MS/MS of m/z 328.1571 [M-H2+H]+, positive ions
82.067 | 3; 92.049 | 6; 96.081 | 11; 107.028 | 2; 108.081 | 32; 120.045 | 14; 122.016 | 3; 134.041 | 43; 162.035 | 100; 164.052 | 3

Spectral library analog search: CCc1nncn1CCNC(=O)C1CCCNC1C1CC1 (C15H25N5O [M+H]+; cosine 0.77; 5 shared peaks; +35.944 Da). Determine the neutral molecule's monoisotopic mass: 329.1652. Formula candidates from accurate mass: C17H20FN5O (+0.9 ppm), C16H25ClFN3O (-4.7 ppm), C10H25FN5O4P (+8.1 ppm); 35 CHNOPSFCl formulas within 10 ppm. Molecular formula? C17H20FN5O. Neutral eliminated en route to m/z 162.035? C8H14N4. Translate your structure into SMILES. CN1CC2CN(C(=O)c3cc(-n4ccnn4)ccc3F)CC2(C)C1. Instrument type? Bruker timsTOF Pro 2. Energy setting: 40 eV. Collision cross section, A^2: 171.7.
